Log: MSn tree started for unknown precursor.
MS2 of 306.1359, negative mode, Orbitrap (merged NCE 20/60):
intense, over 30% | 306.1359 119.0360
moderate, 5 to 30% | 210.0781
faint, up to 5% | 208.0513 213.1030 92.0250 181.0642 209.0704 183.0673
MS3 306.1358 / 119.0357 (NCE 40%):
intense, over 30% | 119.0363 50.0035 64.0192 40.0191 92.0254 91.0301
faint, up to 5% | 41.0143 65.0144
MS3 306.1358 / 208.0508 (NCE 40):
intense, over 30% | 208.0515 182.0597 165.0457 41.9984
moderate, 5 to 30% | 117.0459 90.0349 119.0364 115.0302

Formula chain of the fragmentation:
C17H16N5O-, minus C12H13NO gives C5H3N4-
- Adduct: [M-H]-
- Candidate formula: C17H17N5O
- SMILES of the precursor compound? c1ccc(-c2ccc3nncn3n2)cc1NC(=O)C1CCCC1
